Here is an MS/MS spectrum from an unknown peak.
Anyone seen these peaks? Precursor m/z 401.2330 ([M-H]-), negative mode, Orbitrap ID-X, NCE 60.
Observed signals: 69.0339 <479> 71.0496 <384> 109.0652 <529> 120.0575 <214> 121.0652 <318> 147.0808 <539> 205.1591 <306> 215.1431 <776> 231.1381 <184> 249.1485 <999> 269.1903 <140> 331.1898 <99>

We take [M-H]-, so the intact neutral weighs 401.2330 + 1.0073 = 402.2403 Da.
My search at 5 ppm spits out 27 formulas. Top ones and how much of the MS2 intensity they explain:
C22H36F2O2S -0.3 ppm, 97%
C24H34O5 -0.9 ppm, 100%
C18H35N4O4P +1.7 ppm, 100%
C17H34N6O3S -2.6 ppm, 100%
C17H31FN6O4 +3.0 ppm, 100%
Result: C24H34O5 (-0.9 ppm, RDBE 8). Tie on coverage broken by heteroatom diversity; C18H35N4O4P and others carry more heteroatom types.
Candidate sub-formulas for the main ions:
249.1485 C15H21O3-, loss of C9H12O2
215.1431 C15H19O-, loss of C9H14O4
147.0808 C10H11O-, loss of C14H22O4
109.0652 C7H9O-, loss of C17H24O4
69.0339 C4H5O-, loss of C20H28O4
Structural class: Steroids and steroid derivatives / Bile acids, alcohols and derivatives
Record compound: dehydrocholic acid [C24H34O5] CC(CCC(=O)O)C1CCC2C3C(=O)CC4CC(=O)CCC4(C)C3CC(=O)C12C
